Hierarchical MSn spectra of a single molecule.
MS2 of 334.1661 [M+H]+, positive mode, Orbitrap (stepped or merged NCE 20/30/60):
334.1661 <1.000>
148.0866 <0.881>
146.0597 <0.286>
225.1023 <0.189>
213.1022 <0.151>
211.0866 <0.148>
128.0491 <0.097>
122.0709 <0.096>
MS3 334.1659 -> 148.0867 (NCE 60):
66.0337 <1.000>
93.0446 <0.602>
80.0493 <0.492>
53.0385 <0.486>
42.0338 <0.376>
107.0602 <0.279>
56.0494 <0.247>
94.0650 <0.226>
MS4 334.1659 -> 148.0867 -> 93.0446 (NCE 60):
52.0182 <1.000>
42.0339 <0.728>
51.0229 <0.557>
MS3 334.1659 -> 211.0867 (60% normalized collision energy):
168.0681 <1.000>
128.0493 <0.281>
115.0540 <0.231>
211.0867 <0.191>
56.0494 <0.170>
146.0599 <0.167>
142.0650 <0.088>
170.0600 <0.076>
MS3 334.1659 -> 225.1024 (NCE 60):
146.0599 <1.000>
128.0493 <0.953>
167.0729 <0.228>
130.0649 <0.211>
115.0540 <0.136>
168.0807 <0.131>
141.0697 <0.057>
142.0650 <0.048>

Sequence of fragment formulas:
C19H20N5O+ -(C11H10N2O)-> C8H10N3+ -(C3H5N)-> C5H5N2+
C19H20N5O+ -(C6H9N3)-> C13H11N2O+
C19H20N5O+ -(C5H7N3)-> C14H13N2O+
formula: C19H19N5O
smiles: Cc1ccc(N2CC(N(C)C(=O)c3nccc4ccccc34)C2)nn1
